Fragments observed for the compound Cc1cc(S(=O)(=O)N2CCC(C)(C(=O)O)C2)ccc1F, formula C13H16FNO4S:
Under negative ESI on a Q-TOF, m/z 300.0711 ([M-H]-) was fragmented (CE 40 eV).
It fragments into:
- intense, over 30%: 173.0079 [C7H6FO2S-] / 188.0189 [C7H7FNO2S-]
- moderate, 5 to 30%: 109.0459 [C7H6F-] / 124.0571 / 256.0831 [C12H15FNO2S-]
